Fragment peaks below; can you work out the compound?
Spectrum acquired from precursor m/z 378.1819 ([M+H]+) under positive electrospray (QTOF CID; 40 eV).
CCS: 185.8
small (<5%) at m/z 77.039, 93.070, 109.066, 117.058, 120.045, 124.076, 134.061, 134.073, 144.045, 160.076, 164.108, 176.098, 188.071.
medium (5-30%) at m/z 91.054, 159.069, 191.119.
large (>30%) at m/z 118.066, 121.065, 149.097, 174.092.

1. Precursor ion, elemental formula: C22H24N3O3+
2. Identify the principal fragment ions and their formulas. 149.097 C10H13O+, 118.066 C8H8N+, 91.054 C7H7+
3. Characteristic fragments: 91.054 = benzyl/tropylium
4. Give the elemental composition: C22H23N3O3
5. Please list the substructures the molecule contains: amide, methoxy, benzene ring
6. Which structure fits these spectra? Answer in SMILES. COc1ccccc1C(C)(C)c1noc(C2Cc3ccccc3N2C(C)=O)n1
